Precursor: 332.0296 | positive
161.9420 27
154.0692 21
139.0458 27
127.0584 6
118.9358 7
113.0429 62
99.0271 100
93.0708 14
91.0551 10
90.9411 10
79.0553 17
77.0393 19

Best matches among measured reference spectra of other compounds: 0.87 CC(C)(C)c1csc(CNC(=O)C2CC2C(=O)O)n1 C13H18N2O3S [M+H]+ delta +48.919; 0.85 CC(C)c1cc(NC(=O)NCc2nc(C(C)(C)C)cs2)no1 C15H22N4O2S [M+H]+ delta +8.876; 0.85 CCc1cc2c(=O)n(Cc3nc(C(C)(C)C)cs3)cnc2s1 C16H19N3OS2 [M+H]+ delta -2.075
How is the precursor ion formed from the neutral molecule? [M+H]+
Neutral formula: C12H14ClN3O2S2
Can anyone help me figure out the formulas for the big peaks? 154.0692 C8H12NS+; 139.0458 C7H9NS+; 118.9358 C3ClOS+
List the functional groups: amide; thiazole; aryl chloride
Which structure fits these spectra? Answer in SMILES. CC(C)(C)c1csc(CNC(=O)c2snc(O)c2Cl)n1
What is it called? N-[(4-tert-butyl-1,3-thiazol-2-yl)methyl]-4-chloro-3-hydroxy-1,2-thiazole-5-carboxamide
Instrument: Bruker timsTOF Pro 2
Which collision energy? 60 eV
CCS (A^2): 174.2
